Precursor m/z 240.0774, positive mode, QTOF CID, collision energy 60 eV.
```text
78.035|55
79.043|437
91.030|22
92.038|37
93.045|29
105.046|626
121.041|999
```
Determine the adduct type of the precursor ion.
[M+H]+
What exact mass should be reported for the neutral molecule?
239.0695
Formula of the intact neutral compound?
C13H9N3O2
Which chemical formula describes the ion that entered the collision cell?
C13H10N3O2+
Which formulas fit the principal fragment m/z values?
79.043 C5H5N+, 78.035 C5H4N+
Q: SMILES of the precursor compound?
Oc1cccc(-c2nc(-c3ccncc3)no2)c1
